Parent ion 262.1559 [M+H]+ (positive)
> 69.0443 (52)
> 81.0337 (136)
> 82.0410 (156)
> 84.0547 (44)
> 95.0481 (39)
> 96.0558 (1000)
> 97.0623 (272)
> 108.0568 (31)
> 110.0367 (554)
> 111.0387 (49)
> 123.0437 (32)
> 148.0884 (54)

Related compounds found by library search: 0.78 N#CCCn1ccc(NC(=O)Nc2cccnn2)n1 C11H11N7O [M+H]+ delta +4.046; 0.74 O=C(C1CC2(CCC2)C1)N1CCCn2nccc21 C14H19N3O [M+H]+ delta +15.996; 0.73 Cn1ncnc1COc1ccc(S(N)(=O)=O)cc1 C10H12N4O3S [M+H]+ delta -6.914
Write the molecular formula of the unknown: C14H19N3O2
Annotate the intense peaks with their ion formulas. 148.0884 C8H10N3+, 123.0437 C7H7O2+, 110.0367 C4H4N3O+, 96.0558 C4H6N3+, 95.0481 C6H7O+, 84.0547 C3H6N3+, 82.0410 C3H4N3+, 81.0337 C5H5O+
Give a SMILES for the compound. CC(C)COc1ccc(OCc2ncnn2C)cc1
Name: 1-methyl-5-{[4-(2-methylpropoxy)phenoxy]methyl}-1H-1,2,4-triazole
MS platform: Bruker timsTOF Pro 2
CE: 60 eV
Collision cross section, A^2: 171.5
